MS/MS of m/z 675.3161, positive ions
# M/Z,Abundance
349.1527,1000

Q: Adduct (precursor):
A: [2M+Na]+
Q: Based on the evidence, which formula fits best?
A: C19H22N2O3
Q: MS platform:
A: Bruker timsTOF Pro 2
Q: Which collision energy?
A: 20 eV
Q: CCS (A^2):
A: 263.4
